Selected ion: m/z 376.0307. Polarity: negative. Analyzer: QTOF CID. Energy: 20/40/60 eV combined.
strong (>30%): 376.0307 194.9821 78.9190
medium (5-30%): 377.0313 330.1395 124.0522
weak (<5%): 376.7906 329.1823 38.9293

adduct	[M-H]-
formula	C16H16BrN3O3
fragments	194.9821 C9H8Br-, 124.0522 C5H6N3O-, 78.9190 Br-
rdbe	10
name	rac-(3R,4S)-4-(4-bromophenyl)-1-(1-methyl-1H-pyrazole-4-carbonyl)pyrrolidine-3-carboxylic acid
smiles	C(=O)(O)C1CN(C(=O)c2cnn(C)c2)CC1c1ccc(Br)cc1
